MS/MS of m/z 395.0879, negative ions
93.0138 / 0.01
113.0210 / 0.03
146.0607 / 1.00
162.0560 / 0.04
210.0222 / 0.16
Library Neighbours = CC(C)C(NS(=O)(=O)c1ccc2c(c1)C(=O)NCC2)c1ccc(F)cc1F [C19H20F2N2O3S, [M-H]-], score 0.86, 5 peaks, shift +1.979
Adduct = [M-H]-
Neutral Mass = 396.0955
Formula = C18H18F2N2O4S
Fragments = 210.0222 C9H8NO3S-, 146.0607 C9H8NO-
Groups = lactam, methoxy, sulfonamide, benzene ring, aryl fluoride
Smiles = COCC(NS(=O)(=O)c1ccc2c(c1)C(=O)NCC2)c1ccc(F)c(F)c1
Instrument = Bruker timsTOF Pro 2
Collision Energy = 60 eV
Ccs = 195.1
